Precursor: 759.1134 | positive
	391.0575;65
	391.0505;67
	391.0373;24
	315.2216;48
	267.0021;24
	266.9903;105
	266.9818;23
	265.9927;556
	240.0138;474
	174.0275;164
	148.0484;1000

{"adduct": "[2M+Na]+", "neutral_mass": "368.0613", "formula": "C14H16N4O4S2", "fragments": "391.0505 C14H16N4NaO4S2+, 174.0275 C6H5N3NaO2+, 148.0484 C5H7N3NaO+", "groups": "sulfone, urea, thiophene", "smiles": "CC1CC(NC(=O)Nc2nccn(C)c2=O)c2ccsc2S1(=O)=O", "instrument": "Bruker timsTOF Pro 2", "collision_energy": "60 eV", "ccs": "267.0"}
